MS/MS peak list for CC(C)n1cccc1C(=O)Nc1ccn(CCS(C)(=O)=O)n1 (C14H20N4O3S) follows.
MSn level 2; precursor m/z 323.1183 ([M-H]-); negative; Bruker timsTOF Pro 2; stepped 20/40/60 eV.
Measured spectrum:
108.0220 | 7%
175.0590 | 9%
175.0615 | 17%
217.1098 | 100%
